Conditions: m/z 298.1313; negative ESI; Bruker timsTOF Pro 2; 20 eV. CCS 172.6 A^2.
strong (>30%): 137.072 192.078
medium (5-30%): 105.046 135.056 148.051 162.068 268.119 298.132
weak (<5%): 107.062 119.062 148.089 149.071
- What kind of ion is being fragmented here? [M-H]-
- Proposed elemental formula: C15H17N5O2
- Major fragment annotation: 192.078 C9H10N3O2-, 137.072 C7H9N2O-, 105.046 C6H5N2-
- Identify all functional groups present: amide, nitrile, pyrazole
- Structural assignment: Cn1c(C#N)ccc1C(=O)NCC1CCOC1c1cn[nH]c1
